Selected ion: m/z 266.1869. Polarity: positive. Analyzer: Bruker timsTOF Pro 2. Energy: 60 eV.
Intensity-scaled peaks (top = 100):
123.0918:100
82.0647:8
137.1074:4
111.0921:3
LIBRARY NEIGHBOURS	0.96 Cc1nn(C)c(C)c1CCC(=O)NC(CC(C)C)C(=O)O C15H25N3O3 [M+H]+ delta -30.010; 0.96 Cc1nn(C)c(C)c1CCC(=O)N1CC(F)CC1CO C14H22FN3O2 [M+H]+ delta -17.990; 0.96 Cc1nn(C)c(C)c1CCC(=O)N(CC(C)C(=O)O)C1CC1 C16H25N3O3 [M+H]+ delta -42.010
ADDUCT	[M+H]+
FORMULA	C14H23N3O2
PRECURSOR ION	C14H24N3O2+
SMILES	Cc1nn(C)c(C)c1CCC(=O)NCC1CCCO1
